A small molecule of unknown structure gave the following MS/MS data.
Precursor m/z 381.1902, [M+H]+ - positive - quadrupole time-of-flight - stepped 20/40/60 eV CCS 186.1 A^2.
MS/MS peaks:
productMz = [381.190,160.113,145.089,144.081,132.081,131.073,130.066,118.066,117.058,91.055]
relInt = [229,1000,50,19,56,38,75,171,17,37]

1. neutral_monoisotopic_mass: 380.1824
2. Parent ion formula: C19H24F3N4O+
3. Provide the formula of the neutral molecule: C19H23F3N4O
4. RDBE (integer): 9
5. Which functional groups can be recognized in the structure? amide; aniline nitrogen; benzene ring; pyrazole; trifluoromethyl
6. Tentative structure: Cn1cc(CNC(=O)CCN2c3ccccc3CCC2C)c(C(F)(F)F)n1
